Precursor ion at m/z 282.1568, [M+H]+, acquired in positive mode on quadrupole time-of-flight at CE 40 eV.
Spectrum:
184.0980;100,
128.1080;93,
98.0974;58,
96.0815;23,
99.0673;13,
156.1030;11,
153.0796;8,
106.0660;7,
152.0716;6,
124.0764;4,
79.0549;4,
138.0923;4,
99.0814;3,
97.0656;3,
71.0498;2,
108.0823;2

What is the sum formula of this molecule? C12H19N5O3. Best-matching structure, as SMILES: COC1CCCCN(CC(=O)Nc2ncnn2C)C1=O.
